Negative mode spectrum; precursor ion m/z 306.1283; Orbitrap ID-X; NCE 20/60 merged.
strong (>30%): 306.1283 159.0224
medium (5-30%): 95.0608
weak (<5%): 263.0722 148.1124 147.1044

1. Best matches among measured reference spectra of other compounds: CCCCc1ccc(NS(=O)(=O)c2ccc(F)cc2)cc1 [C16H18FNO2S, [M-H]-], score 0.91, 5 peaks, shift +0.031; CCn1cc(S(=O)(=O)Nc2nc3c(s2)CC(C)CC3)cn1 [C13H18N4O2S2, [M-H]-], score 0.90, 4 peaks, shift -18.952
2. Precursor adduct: [M-H]-
3. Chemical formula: C15H21N3O2S
4. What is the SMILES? CCCCc1ccc(NS(=O)(=O)c2cn(C)nc2C)cc1
